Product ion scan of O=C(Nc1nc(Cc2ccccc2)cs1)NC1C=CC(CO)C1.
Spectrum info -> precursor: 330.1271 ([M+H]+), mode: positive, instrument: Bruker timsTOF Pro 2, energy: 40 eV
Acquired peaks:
77.039; 12 | 79.055; 24 | 86.060; 6 | 91.055; 14 | 111.027; 38 | 113.017; 100 | 138.997; 53 | 169.098; 4 | 191.064; 68 | 193.061; 5 | 198.125; 9 | 217.044; 27 | 234.070; 4
